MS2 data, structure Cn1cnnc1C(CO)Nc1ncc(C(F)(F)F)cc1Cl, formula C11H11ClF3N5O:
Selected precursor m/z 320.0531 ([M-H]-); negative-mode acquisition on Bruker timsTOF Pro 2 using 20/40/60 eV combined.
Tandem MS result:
{171.017, 15} [C7H2F3N2-]
{254.066, 11} [C10H7F3N5-]
{290.043, 100} [C10H8ClF3N5-]
{320.054, 18} [C11H10ClF3N5O-]
